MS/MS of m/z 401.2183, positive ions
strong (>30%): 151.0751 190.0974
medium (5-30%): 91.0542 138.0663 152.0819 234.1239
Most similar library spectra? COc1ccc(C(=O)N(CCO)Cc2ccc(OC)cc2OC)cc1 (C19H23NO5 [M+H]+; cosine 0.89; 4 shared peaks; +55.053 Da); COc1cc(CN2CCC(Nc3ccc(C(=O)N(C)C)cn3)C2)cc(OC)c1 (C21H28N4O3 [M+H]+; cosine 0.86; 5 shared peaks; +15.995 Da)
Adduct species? [M+H]+
What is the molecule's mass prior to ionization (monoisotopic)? 400.2111
Suggest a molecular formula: C21H28N4O4
Which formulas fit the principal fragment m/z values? 234.1239 C12H16N3O2+, 190.0974 C10H12N3O+, 152.0819 C7H10N3O+, 151.0751 C9H11O2+, 138.0663 C6H8N3O+, 91.0542 C7H7+
Peaks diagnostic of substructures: 91.0542 = benzyl/tropylium
Suggested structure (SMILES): COc1cc(CNC(=O)CC2CCN(c3ccnc(OC)n3)CC2)cc(OC)c1
Identify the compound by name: N-[(3,5-DIMETHOXYPHENYL)METHYL]-2-[1-(2-METHOXYPYRIMIDIN-4-YL)PIPERIDIN-4-YL]ACETAMIDE
Which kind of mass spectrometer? Orbitrap ID-X
Which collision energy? NCE 60%
